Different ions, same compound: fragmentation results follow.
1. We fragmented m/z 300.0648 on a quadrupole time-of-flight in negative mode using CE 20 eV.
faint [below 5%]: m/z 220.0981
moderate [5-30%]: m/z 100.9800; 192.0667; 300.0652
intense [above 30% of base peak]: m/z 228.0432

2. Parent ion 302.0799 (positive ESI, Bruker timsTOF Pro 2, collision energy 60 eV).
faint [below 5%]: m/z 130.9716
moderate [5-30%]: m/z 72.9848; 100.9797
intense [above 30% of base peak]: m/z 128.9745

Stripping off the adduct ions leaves 301.0721 from 300.0648 as [M-H]-, 301.0726 from 302.0799 as [M+H]+.
1. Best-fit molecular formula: C13H16ClNO5
2. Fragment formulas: from the [M+H]+ precursor, 128.9745 C5H2ClO2+, 100.9797 C4H2ClO+, 72.9848 C3H2Cl+
3. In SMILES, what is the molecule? O=C(O)CCN(CC1CCCO1)C(=O)c1ccc(Cl)o1
